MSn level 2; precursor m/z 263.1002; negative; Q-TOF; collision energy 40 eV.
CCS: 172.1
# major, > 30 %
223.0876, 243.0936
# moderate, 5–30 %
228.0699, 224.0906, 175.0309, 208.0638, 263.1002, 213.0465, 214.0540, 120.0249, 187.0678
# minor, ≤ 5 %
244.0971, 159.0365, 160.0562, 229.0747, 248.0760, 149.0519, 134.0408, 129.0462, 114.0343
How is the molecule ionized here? [M-H]-. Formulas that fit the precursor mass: C14H14F2N2O (+0.2 ppm), C9H20N4OS2 (-1.4 ppm), C11H21ClN2OS (+4.4 ppm), C17H13FN2 (+4.5 ppm), C9H17FN4O2S (+7.0 ppm); 18 CHNOPSFCl formulas within 10 ppm. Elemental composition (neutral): C14H14F2N2O. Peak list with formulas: 243.0936 C14H12FN2O-; 228.0699 C13H9FN2O-; 223.0876 C14H11N2O-. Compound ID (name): 2-[4-(difluoromethyl)phenyl]-6-ethyl-5-methyl-3,4-dihydropyrimidin-4-one. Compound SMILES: CCc1nc(-c2ccc(C(F)F)cc2)[nH]c(=O)c1C.
